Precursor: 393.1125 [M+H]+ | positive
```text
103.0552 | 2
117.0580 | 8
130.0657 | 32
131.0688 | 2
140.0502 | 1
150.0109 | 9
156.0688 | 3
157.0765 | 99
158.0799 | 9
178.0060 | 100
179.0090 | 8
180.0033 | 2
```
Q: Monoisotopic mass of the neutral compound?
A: 392.1040
Q: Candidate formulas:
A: C21H17ClN4O2 (+3.1 ppm), C11H20F4N6OS2 (-6.1 ppm), C13H14FN10O2P (+7.5 ppm), C17H19F3O7 (-7.8 ppm), C14H13F5N6O2 (+8.2 ppm); 177 CHNOPSFCl formulas within 10 ppm
Q: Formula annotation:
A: C21H17ClN4O2
Q: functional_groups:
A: amide; benzene ring; pyrazole; aryl chloride
Q: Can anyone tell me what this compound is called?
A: 3-(2-chlorophenyl)-5-methyl-N-{[2-(1H-pyrazol-1-yl)phenyl]methyl}-1,2-oxazole-4-carboxamide
Q: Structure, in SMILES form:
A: Cc1onc(-c2ccccc2Cl)c1C(=O)NCc1ccccc1-n1cccn1
Q: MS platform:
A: Bruker timsTOF Pro 2
Q: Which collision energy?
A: 40 eV
Q: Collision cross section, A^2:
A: 187.9
